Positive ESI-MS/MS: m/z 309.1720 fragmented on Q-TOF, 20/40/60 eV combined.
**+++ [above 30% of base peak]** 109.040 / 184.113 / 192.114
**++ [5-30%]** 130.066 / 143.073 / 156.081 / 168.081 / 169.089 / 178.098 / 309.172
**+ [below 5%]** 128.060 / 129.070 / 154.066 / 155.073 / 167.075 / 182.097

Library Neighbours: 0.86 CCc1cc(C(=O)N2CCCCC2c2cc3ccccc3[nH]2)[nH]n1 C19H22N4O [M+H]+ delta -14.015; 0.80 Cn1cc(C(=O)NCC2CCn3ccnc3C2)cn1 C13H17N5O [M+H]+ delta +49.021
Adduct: [M+H]+
Formula: C18H20N4O
Precursor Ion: C18H21N4O+
Fragments: 192.114 C10H14N3O+; 184.113 C13H14N+; 178.098 C9H12N3O+; 130.066 C9H8N+; 109.040 C5H5N2O+
Smiles: Cn1nccc1C(=O)N1CCCCC1c1cc2ccccc2[nH]1
